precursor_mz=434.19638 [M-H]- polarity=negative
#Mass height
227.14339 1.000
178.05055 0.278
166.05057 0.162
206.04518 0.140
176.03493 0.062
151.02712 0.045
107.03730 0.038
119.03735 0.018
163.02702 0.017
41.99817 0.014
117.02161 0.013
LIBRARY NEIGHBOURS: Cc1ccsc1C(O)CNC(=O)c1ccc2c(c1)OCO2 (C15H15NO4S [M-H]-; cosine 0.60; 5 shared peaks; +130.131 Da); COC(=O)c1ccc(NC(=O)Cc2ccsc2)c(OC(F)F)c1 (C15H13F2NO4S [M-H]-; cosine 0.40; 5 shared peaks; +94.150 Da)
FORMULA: C26H29NO5
PRECURSOR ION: C26H28NO5-
FRAGMENTS: 227.14339 C16H19O-; 206.04518 C10H8NO4-; 178.05055 C9H8NO3-; 176.03493 C9H6NO3-; 166.05057 C8H8NO3-
SMILES: O=C(OC)c1ccc(O)c(NC(=O)COc2ccc(C34CC5CC(CC(C5)C3)C4)cc2)c1
INSTRUMENT: Orbitrap ID-X
COLLISION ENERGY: NCE 60%
